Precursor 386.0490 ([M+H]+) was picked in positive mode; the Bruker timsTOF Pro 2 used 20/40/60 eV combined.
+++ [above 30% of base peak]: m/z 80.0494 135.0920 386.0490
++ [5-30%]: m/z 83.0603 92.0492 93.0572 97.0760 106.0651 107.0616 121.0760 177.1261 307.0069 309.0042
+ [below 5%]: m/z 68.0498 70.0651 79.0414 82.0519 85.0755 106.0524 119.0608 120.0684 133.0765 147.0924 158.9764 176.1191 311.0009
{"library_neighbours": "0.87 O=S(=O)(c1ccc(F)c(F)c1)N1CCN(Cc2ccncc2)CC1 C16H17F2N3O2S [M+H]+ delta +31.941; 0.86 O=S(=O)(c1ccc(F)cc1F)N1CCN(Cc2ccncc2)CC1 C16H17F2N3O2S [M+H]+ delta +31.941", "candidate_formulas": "C16H17Cl2N3O2S (-0.3 ppm), C11H16FN3O7S2 (+0.9 ppm), C22H8FNO5 (+8.0 ppm); 181 CHNOPSFCl formulas within 10 ppm", "formula": "C16H17Cl2N3O2S", "fragments": "307.0069 C11H13Cl2N2O2S+; 135.0920 C8H11N2+; 121.0760 C7H9N2+; 97.0760 C5H9N2+; 93.0572 C6H7N+; 92.0492 C6H6N+; 83.0603 C4H7N2+; 80.0494 C5H6N+", "name": "1-(2,6-dichlorobenzenesulfonyl)-4-[(pyridin-4-yl)methyl]piperazine", "smiles": "N1(S(=O)(=O)c2c(Cl)cccc2Cl)CCN(Cc2ccncc2)CC1"}
